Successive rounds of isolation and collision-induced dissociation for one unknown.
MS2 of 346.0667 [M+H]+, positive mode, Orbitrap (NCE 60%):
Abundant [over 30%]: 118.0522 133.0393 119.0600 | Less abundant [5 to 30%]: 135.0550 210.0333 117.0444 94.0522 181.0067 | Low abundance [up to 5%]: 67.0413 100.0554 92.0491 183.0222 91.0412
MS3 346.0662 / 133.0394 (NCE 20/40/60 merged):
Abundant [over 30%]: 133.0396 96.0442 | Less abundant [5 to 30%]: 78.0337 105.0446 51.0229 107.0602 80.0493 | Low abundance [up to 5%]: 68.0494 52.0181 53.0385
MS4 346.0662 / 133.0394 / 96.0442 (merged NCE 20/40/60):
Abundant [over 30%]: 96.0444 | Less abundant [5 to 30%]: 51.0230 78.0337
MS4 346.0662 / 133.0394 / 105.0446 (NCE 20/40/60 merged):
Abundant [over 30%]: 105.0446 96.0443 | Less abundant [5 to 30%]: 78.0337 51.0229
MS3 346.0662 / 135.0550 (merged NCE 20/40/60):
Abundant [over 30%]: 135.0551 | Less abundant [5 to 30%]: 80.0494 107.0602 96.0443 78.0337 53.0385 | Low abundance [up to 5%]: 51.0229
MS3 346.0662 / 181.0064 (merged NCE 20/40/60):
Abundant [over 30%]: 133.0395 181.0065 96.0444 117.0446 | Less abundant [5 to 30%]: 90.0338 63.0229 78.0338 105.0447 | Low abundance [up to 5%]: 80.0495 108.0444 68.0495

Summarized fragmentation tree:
C13H14F2N3O4S+, minus C6H9F2NO2 gives C7H5N2O2S+
formula: C13H13F2N3O4S
smiles: O=C(O)C1CN(S(=O)(=O)c2c[nH]c3ncccc23)CCC1(F)F
